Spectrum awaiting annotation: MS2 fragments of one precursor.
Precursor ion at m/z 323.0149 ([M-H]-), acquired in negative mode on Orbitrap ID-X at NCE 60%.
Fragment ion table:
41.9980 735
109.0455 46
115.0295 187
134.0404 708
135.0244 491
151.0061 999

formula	C15H11Cl2FN2O
smiles	O=C(Cc1ccc(F)cc1)NN=Cc1ccc(Cl)cc1Cl
name	N'-(2,4-dichlorobenzylidene)-2-(4-fluorophenyl)acetohydrazide
